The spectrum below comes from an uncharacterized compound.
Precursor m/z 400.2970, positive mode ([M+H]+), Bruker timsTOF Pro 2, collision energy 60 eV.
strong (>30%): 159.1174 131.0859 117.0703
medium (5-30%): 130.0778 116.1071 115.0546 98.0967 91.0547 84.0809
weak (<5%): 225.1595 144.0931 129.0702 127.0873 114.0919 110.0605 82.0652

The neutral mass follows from [M+H]+ as 400.2970 - 1.0073 = 399.2897 Da.
Against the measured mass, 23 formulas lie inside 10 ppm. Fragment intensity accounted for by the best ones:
C17H37N9S +1.2 ppm, 89%
C24H37N3O2 +2.9 ppm, 98%
C17H34FN9O +6.7 ppm, 96%
C29H37N -7.2 ppm, 92%
C20H33N9 +9.6 ppm, 92%
Parsimony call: C24H37N3O2 (+2.9 ppm, RDBE 8) beats C17H34FN9O, which covers the fragments equally but needs more heteroatom kinds.
Formulas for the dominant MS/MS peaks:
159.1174 C12H15+, loss of C12H23N3O2
131.0859 C10H11+, loss of C14H27N3O2
130.0778 C10H10+, loss of C14H28N3O2
117.0703 C9H9+, loss of C15H29N3O2
116.1071 C6H14NO+, loss of C18H24N2O
115.0546 C9H7+, loss of C15H31N3O2
98.0967 C6H12N+, loss of C18H26N2O2
91.0547 C7H7+, loss of C17H31N3O2; benzyl/tropylium
84.0809 C5H10N+, loss of C19H28N2O2; tetrahydropyridinium (piperidine type)
Fragment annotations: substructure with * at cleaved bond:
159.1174 *C(C)c1ccc2c(c1)CCCC2
131.0859 *c1ccc2c(c1)CCCC2
130.0778 *c1ccc2c(c1)CCCC2
116.1071 *OCCN1CCCC1
Our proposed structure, N1(CCOC2CCN(C(=O)NC(C)c3ccc4c(c3)CCCC4)CC2)CCCC1, matches the formula C24H37N3O2.
